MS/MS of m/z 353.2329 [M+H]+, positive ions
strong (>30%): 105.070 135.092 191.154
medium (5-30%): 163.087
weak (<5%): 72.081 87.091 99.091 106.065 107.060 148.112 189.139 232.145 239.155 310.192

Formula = C21H28N4O
Smiles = O=C(Cc1cnn2c1CCCC2)N1CCN(CCc2ccccc2)CC1
Instrument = Orbitrap ID-X
Collision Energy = 45% (normalized)
